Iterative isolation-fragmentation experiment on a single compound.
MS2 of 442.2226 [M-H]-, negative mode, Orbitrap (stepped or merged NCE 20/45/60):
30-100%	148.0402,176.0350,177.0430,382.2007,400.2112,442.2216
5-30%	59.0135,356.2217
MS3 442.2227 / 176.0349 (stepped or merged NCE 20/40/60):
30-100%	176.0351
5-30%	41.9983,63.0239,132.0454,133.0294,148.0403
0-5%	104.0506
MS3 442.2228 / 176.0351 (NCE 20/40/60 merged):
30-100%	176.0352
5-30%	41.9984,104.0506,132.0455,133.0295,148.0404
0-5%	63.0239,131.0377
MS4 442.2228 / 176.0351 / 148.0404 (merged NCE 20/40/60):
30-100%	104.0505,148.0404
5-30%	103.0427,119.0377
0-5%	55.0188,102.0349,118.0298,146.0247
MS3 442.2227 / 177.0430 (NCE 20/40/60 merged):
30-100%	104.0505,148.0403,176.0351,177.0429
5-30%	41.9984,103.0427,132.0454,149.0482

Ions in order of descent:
C25H32NO6-, minus C16H26O3 gives C9H6NO3-, minus CO gives C8H6NO2-
C25H32NO6-, minus C16H25O3 gives C9H7NO3-
FORMULA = C25H33NO6
SMILES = CC(=O)OC1CC2(C)C(CCC(C)C23Cc2c(O)cc4c(c2O3)CNC4=O)C(C)(C)C1O
NAME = Stachyin A
